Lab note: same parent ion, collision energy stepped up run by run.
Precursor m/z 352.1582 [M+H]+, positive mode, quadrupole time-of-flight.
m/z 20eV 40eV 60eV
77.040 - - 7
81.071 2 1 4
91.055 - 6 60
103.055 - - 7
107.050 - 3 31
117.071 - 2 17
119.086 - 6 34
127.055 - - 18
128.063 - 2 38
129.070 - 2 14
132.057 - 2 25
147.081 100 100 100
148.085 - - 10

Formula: C18H25NO4S
Smiles: C12(CCC1)COCCN(S(=O)(=O)CCc1ccc3c(c1)CCO3)C2
Name: 9-[2-(2,3-dihydro-1-benzofuran-5-yl)ethanesulfonyl]-6-oxa-9-azaspiro[3.6]decane
